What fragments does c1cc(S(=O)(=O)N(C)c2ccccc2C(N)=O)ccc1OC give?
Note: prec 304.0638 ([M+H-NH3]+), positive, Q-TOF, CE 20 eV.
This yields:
304.0639 71
240.1021 35
173.0083 57
171.0116 999
135.0553 48
132.0658 32
123.0443 94
107.0493 130
77.0385 22
Ion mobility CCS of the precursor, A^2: 160.3
